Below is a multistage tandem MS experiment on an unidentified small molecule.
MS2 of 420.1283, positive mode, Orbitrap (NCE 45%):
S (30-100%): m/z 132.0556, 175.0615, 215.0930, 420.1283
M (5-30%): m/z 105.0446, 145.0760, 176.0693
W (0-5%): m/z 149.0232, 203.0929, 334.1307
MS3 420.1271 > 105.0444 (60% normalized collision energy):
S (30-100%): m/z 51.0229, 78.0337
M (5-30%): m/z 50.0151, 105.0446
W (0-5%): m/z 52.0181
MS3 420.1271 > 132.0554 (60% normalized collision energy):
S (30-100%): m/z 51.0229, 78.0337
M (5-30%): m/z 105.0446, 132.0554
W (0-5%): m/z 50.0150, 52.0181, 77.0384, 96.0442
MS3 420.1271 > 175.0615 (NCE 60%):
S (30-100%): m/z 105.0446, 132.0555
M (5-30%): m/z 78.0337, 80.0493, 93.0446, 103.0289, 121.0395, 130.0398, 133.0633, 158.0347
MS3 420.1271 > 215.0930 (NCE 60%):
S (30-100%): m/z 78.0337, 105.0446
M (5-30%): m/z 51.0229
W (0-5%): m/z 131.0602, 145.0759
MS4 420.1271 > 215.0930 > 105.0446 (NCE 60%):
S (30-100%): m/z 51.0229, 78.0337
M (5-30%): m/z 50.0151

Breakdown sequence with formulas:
C19H17F3N5O3+ -(C12H11F3N2O3)-> C7H6N3+
C19H17F3N5O3+ -(C11H10F3NO2)-> C8H7N4O+
C19H17F3N5O3+ -(C8H6F3NO2)-> C11H11N4O+
- which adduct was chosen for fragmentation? [M+H]+
- Which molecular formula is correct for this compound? C19H16F3N5O3
- Predicted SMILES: FC(F)(F)Oc1ccc(NC(=O)Cn2nc(-c3cccnc3)n(C3CC3)c2=O)cc1
